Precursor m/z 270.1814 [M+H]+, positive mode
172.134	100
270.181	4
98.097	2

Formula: C13H23N3O3
Groups: methoxy; tertiary amine; morpholine
Smiles: o1c(CC)nnc1CN1CC(COC)OC(C)(C)C1
Instrument: Bruker timsTOF Pro 2
Collision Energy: 20 eV
Ccs: 164.4
